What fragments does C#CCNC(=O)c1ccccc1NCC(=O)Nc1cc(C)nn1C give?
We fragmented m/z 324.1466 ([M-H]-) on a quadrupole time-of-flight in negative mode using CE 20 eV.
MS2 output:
abundant:
110.0728, 173.0721, 187.0885, 213.0671, 324.1472
less abundant:
132.0456, 158.0487, 171.0566, 172.0637, 175.0505, 185.0723, 306.1367
low abundance:
95.0495, 145.0401
